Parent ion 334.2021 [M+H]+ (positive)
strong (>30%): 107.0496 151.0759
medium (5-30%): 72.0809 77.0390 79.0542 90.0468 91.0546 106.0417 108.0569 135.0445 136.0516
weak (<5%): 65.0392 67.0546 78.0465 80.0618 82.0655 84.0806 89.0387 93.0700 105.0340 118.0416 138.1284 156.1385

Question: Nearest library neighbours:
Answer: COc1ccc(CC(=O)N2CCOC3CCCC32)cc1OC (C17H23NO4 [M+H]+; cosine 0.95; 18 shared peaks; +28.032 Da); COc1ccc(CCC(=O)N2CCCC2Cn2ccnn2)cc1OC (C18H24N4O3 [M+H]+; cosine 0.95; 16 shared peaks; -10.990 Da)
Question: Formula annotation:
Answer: C19H27NO4
Question: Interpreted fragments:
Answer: 151.0759 C9H11O2+, 135.0445 C8H7O2+, 108.0569 C7H8O+, 107.0496 C7H7O+, 91.0546 C7H7+
Question: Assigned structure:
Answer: COc1ccc(CC(=O)N2CC(C)(C)OC3CCCC32)cc1OC
Question: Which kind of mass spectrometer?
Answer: Bruker timsTOF Pro 2
Question: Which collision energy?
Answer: 60 eV
Question: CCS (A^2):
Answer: 185.3
